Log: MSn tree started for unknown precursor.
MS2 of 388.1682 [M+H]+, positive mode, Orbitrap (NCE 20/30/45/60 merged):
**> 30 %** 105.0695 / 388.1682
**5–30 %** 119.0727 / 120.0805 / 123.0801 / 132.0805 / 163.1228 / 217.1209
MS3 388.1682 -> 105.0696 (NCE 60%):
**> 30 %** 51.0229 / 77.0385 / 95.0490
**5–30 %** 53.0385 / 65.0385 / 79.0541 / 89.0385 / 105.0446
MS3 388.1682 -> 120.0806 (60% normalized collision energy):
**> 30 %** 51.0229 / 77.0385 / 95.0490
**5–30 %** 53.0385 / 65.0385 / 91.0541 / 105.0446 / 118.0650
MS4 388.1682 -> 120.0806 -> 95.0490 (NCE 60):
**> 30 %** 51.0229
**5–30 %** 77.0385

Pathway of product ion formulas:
C20H26N3O3S+ -(C12H17N3O3S)-> C8H9+
C20H26N3O3S+ -(C12H16N2O3S)-> C8H10N+
1. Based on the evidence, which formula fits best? C20H25N3O3S
2. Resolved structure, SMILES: Cc1ccc(C)c(S(=O)(=O)NCC(=O)N2CCN(c3ccccc3)CC2)c1
